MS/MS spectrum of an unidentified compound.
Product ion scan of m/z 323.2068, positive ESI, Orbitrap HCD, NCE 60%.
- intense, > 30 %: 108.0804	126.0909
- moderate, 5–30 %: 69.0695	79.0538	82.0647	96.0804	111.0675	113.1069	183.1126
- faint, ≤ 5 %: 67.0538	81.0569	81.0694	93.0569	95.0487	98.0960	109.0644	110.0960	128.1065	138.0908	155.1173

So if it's [M+H]+, the molecule itself is 323.2068 - 1.0073 = 322.1995 Da.
Exam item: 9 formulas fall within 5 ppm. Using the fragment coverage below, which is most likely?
C10H27N8O2P +0.2 ppm, 100%
C11H27ClN8O -0.3 ppm, 64%
C9H23FN10O2 +1.8 ppm, 100%
C16H26N4O3 -3.0 ppm, 100%
C14H25F3N4O +4.6 ppm, 97%
Equal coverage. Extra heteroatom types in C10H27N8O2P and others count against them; C16H26N4O3 stands (-3.0 ppm, RDBE 6).
Major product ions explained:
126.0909 C7H12NO+, loss of C9H15N3O2
113.1069 C6H13N2+, loss of C10H14N2O3
108.0804 C7H10N+, loss of C9H17N3O3
82.0647 C5H8N+, loss of C11H19N3O3
79.0538 C6H7+, loss of C10H20N4O3
The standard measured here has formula C16H26N4O3 and structure C1COCCC12CNC(=O)C2NCc1nc(CCC(C)C)no1.
